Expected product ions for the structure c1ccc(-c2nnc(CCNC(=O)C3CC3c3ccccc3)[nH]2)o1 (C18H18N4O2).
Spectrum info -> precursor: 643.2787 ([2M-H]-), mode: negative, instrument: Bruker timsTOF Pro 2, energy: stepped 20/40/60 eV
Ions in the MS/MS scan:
Abundant: m/z 321.1359 [C18H17N4O2-]
Less abundant: m/z 177.0788 [C8H9N4O-]
Low abundance: m/z 148.0512 [C7H6N3O-]; 160.0510 [C8H6N3O-]
